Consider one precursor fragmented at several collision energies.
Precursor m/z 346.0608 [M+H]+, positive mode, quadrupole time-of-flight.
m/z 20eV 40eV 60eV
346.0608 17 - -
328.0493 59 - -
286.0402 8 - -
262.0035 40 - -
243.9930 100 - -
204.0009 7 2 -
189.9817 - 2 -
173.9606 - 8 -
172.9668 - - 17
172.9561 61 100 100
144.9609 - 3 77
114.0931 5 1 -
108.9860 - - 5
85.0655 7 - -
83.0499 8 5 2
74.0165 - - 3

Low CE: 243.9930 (C10H8Cl2NO2+) most intense. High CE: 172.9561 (C7H3Cl2O+) most intense.
formula	C15H17Cl2NO4
smiles	O=C(O)CCN(C(=O)c1cc(Cl)ccc1Cl)C1CCOCC1
